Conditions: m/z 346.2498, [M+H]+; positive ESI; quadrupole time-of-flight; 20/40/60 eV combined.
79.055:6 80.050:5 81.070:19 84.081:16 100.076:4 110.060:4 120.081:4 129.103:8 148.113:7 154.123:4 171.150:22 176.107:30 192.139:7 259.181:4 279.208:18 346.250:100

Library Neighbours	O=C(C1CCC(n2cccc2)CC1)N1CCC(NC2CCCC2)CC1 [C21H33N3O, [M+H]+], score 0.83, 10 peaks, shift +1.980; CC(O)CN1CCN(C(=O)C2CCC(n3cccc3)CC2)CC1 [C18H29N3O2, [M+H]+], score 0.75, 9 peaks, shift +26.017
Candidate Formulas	C18H36NO3P (-2.2 ppm), C20H31N3O2 (+2.6 ppm), C19H36ClNO2 (-2.7 ppm), C10H29F2N9O2 (+3.8 ppm), C15H32ClN7 (+5.1 ppm); 14 CHNOPSFCl formulas within 10 ppm
Formula	C20H31N3O2
Fragments	279.208 C16H27N2O2+, 192.139 C12H18NO+, 176.107 C11H14NO+, 171.150 C9H19N2O+, 148.113 C10H14N+, 129.103 C6H13N2O+, 84.081 C5H10N+, 81.070 C6H9+
Groups	amide; tertiary amine; morpholine; pyrrolidine
Smiles	CC1CN(C(=O)C2CCC(n3cccc3)CC2)CC1N1CCOCC1
